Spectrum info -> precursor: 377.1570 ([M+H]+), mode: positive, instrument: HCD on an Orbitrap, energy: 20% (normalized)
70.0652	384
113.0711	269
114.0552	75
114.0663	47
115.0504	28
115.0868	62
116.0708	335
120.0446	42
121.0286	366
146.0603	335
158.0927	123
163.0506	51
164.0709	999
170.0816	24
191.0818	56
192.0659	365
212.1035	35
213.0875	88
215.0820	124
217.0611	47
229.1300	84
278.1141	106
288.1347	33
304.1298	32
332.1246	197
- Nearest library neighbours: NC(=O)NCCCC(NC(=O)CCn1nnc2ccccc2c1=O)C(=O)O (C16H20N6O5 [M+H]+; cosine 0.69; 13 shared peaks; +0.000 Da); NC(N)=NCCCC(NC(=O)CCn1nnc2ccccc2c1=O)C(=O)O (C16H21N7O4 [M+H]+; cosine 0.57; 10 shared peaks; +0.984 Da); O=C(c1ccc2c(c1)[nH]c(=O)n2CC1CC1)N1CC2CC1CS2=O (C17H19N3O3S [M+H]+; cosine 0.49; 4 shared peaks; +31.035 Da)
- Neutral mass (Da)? 376.1495
- Neutral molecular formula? C16H20N6O5
- Which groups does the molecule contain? carboxylic acid, amide, urea, benzene ring
- Suggested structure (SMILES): CC(C(=O)NC(CCCNC(N)=O)C(=O)O)n1nnc2ccccc2c1=O
